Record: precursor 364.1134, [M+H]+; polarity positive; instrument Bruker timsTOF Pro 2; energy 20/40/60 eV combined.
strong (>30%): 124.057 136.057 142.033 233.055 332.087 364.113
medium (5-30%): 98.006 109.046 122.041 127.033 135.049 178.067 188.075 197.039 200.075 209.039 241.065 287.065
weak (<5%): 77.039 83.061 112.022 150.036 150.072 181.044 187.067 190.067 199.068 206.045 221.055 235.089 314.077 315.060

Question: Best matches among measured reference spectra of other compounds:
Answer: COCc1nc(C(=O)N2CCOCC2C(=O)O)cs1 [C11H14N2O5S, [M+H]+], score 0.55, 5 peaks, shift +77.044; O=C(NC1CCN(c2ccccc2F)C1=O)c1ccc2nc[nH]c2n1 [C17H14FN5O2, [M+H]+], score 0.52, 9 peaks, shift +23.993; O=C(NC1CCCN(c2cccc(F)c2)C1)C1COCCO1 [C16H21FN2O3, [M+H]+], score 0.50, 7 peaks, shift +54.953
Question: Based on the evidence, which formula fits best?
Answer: C17H18FN3O3S
Question: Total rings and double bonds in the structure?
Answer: 10
Question: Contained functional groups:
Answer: amide, lactam, methoxy, benzene ring, thiazole, aryl fluoride
Question: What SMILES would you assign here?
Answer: c1ccc(F)c(N2CC(C(=O)NCc3csc(COC)n3)CC2=O)c1
